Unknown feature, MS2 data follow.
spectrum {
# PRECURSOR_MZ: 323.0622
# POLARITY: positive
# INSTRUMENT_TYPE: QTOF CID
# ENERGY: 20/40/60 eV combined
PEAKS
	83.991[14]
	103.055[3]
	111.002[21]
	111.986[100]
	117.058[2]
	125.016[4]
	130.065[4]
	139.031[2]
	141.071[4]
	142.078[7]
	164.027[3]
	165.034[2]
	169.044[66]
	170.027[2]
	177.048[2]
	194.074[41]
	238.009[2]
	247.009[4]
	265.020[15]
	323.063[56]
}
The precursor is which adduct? [M+H]+
So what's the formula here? C15H15ClN2O2S
Best-matching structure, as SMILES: CC1COC(c2cccc(Cl)c2)CN1C(=O)c1cscn1
What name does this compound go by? 2-(3-chlorophenyl)-5-methyl-4-(1,3-thiazole-4-carbonyl)morpholine
